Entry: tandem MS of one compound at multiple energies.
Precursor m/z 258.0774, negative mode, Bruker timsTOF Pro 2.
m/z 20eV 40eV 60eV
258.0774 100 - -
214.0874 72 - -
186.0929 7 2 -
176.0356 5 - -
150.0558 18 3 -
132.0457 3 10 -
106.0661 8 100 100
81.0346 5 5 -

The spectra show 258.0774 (C14H12NO4-) as the strongest signal at low energy, with 106.0661 (C7H8N-) taking its place at high energy.
Adduct: [M-H]-
Formula: C14H13NO4
Smiles: Cc1cc(NC(=O)c2ccoc2C)ccc1C(=O)O
